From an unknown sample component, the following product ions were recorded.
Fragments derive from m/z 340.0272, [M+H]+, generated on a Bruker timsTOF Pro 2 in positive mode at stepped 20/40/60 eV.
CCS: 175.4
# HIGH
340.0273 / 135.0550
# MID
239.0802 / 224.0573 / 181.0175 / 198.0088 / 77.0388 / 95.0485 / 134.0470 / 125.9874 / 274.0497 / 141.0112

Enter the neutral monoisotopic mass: 339.0193
The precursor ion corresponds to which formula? C12H11ClN5O3S+
Which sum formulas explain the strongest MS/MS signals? 198.0088 C5H4N5O2S+; 134.0470 C5H4N5+; 77.0388 C6H5+
Which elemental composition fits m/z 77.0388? C6H5+
The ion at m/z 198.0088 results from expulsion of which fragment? C7H7ClO
Which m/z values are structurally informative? 77.0388 = phenyl
What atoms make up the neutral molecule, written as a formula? C12H10ClN5O3S
Compute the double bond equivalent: 10
Functional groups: methoxy; aniline nitrogen; sulfonamide; benzene ring; pyrimidine; aryl chloride
Propose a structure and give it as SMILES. COc1ccc(S(=O)(=O)Nc2nc3ncccn3n2)cc1Cl
